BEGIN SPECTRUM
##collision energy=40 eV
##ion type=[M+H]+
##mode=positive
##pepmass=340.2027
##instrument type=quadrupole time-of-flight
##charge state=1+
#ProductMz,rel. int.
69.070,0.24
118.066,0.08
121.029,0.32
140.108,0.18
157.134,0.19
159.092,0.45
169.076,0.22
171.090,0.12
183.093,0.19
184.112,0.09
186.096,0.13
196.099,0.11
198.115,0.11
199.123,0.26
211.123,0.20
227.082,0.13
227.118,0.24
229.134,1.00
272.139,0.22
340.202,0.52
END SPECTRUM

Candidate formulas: C12H27ClFN7O (+1.4 ppm), C20H25N3O2 (+2.2 ppm), C17H29ClF3N (+4.0 ppm), C16H31ClFNO3 (-6.6 ppm), C25H25N (-9.7 ppm); 29 CHNOPSFCl formulas within 10 ppm. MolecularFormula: C20H25N3O2. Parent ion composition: C20H26N3O2+. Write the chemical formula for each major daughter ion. 229.134 C14H17N2O+, 227.118 C14H15N2O+, 199.123 C13H15N2+, 159.092 C10H11N2+, 121.029 C7H5O2+. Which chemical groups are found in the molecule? amide, benzene ring, pyrazole. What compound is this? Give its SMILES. Cc1ccccc1-n1nccc1C1OCCC1C(=O)NC(C)C1CC1.
